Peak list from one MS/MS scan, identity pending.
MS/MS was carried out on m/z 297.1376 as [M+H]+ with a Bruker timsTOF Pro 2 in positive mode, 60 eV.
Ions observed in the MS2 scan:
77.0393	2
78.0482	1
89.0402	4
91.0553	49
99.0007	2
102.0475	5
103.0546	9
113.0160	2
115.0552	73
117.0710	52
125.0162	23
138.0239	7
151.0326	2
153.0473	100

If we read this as [M+H]+, the neutral should be 297.1376 - 1.0073 = 296.1303 Da.
Mass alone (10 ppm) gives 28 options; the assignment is C15H21ClN2O2, error +3.9 ppm, RDBE 6.
Explaining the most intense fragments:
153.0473 C9H10Cl+, loss of C6H12N2O2
138.0239 C8H7Cl+, loss of C7H15N2O2
125.0162 C7H6Cl+, loss of C8H16N2O2; chlorobenzyl
117.0710 C9H9+, loss of C6H13ClN2O2
115.0552 C9H7+, loss of C6H15ClN2O2
103.0546 C8H7+, loss of C7H15ClN2O2
91.0553 C7H7+, loss of C8H15ClN2O2; benzyl/tropylium
Annotation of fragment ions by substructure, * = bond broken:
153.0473 *Cc1c(C)cc(Cl)cc1C
138.0239 *c1c(C)cc(Cl)cc1C
117.0710 *Cc1c(C)cc(*)cc1C
115.0552 *Cc1c(C)cc(*)cc1C
Pretty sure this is COC1CC(C(N)=O)N(Cc2c(C)cc(Cl)cc2C)C1 - formula checks out as C15H21ClN2O2.
A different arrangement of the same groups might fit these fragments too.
